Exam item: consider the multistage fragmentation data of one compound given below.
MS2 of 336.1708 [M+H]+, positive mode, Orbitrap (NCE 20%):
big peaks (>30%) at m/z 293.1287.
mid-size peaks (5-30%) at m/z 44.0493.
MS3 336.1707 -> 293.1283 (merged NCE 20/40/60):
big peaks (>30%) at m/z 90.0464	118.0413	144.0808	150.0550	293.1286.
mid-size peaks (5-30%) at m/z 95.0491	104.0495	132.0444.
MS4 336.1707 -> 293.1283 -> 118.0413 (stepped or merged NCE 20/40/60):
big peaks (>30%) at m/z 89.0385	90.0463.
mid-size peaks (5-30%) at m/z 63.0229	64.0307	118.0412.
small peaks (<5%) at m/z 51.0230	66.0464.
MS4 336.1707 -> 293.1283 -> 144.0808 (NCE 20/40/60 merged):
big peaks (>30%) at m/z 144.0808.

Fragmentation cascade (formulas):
C20H22N3O2+ -(C2H5N)-> C18H17N2O2+ -(C10H11N2O)-> C8H6O+
C20H22N3O2+ -(C2H5N)-> C18H17N2O2+ -(C8H7NO2)-> C10H10N+
- Chemical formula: C20H21N3O2
- Structural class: Indoles and derivatives / N-alkylindoles
- What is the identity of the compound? Tubastatin A
- Structure, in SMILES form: CN1CCc2c(c3ccccc3n2Cc2ccc(C(=O)NO)cc2)C1
